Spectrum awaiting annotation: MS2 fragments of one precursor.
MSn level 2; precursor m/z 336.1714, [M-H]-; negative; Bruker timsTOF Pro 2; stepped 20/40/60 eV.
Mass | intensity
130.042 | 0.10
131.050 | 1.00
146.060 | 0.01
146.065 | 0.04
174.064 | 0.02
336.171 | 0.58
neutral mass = 337.1790
precursor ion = C20H22N3O2-
fragments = 131.050 C9H7O-
formula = C20H23N3O2
rdbe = 11
groups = phenol; urea; benzene ring; pyridine
smiles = CC(c1ccccn1)N(C(=O)NC1CCc2c(O)cccc21)C1CC1
